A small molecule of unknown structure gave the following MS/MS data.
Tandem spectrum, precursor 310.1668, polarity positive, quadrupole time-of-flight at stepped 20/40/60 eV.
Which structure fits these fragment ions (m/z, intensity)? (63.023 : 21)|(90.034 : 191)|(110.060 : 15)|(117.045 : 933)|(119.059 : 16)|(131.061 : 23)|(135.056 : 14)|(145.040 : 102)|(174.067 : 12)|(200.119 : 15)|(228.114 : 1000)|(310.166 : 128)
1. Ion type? [M+H]+
2. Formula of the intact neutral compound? C17H19N5O
3. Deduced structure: C(#N)c1ccc(C(=O)N2CCCC2Cn2cc(C)cn2)nc1C
